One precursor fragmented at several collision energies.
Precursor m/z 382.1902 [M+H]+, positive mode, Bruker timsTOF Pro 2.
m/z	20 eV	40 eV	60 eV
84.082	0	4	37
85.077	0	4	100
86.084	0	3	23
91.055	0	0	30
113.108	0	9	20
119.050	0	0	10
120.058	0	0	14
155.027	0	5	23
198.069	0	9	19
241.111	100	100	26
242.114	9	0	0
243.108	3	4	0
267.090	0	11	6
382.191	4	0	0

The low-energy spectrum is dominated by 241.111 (C12H18ClN2O+), the high-energy spectrum by 85.077 (C4H9N2+).
1. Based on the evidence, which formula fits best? C19H28ClN3O3
2. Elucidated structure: O=C(NCC1CCCOC1)N1CCN(CCOc2ccccc2Cl)CC1
3. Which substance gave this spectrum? 4-[2-(2-chlorophenoxy)ethyl]-N-[(oxan-3-yl)methyl]piperazine-1-carboxamide
